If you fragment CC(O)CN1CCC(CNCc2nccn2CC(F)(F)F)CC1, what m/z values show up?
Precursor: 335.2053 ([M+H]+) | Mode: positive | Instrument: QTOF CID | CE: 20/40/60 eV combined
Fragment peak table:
<m_z>96.0817 98.0971 110.0971 131.0425 151.0483 154.1234 156.1391 163.0483 185.1656 335.2057</m_z>
<i>4 15 10 2 24 19 100 12 8 41</i>
CCS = 168.9
